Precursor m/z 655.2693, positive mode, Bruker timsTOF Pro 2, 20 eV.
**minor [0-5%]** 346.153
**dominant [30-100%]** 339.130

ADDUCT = [2M+Na]+
FORMULA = C15H19F3N2O2
